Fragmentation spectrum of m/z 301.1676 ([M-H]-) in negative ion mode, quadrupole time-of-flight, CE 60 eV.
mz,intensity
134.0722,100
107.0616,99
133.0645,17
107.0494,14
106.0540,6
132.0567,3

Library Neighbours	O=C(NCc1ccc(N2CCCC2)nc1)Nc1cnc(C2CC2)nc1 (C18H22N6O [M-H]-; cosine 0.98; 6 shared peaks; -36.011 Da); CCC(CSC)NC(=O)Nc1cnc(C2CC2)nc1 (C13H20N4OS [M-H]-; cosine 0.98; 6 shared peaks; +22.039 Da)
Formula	C16H22N4O2
Fragments	134.0722 C7H8N3-, 133.0645 C9H9O-, 107.0616 C6H7N2-, 107.0494 C7H7O-, 106.0540 C6H6N2-
Rdbe	8
Smiles	C1(c2ncc(NC(=O)NC3CCOC(C4CC4)C3)cn2)CC1
